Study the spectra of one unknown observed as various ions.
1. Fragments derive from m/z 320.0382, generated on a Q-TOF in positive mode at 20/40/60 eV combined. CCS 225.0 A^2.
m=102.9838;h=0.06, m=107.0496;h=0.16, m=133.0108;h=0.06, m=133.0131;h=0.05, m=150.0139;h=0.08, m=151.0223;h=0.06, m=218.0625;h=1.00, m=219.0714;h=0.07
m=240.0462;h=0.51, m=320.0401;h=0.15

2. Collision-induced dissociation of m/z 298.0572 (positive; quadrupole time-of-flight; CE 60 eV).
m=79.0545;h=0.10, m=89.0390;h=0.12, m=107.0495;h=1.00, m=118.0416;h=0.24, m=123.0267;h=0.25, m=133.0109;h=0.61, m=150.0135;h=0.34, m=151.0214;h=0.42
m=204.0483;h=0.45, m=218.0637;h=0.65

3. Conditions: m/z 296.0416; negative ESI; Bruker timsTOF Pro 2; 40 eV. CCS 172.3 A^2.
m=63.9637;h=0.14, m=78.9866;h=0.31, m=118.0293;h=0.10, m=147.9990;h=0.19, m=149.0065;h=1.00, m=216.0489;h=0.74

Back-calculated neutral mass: 297.0490 from 320.0382 as [M+Na]+, 297.0499 from 298.0572 as [M+H]+, 297.0489 from 296.0416 as [M-H]-.
- Give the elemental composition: C13H15NO3S2
- Peak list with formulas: from the [M+H]+ precursor, 218.0637 C12H12NOS+; 204.0483 C11H10NOS+; 79.0545 C6H7+
- Give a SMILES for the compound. c1cc(O)ccc1-c1csc(C(C)(C)S(C)(=O)=O)n1
